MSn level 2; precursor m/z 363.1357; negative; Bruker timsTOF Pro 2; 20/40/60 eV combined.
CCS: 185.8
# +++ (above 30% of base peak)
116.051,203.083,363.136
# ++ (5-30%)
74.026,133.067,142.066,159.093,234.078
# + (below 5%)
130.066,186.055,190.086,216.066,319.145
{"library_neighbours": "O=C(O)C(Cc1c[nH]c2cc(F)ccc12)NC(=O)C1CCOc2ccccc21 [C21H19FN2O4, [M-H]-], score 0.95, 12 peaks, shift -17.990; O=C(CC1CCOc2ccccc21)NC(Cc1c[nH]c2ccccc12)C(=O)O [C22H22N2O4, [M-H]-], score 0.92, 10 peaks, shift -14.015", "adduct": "[M-H]-", "formula": "C21H20N2O4", "fragments": "203.083 C11H11N2O2-, 159.093 C10H11N2-, 116.051 C8H6N-", "diagnostic_ions": "74.026 = glycinate", "smiles": "O=C(O)C(Cc1c[nH]c2ccccc12)NC(=O)C1CCOc2ccccc21"}
